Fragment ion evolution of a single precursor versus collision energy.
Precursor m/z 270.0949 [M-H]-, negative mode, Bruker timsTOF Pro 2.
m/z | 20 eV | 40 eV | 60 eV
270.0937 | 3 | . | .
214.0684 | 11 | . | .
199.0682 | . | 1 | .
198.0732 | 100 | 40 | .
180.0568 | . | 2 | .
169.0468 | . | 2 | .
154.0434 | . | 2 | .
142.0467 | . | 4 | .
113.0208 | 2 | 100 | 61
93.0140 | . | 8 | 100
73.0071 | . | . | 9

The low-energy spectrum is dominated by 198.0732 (C10H10F2NO-), the high-energy spectrum by 93.0140 (C6H2F-).
Fragments	214.0684 C10H10F2NO2-, 198.0732 C10H10F2NO-, 113.0208 C6H3F2-, 93.0140 C6H2F-
Formula	C13H15F2NO3
Smiles	CCC(=O)N(CCC(=O)O)Cc1ccc(F)c(F)c1
